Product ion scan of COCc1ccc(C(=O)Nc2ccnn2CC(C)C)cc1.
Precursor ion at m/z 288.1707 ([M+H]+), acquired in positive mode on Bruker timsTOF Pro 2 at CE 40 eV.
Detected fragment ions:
89.039 = 35 C7H5+, 91.055 = 6 C7H7+, 110.035 = 8 C4H4N3O+, 118.042 = 13, 121.065 = 7 C8H9O+, 149.061 = 100 C9H9O2+, 172.088 = 7 C10H10N3+, 183.080 = 12, 200.082 = 3 C11H10N3O+, 214.098 = 41 C12H12N3O+.
CCS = 174.6
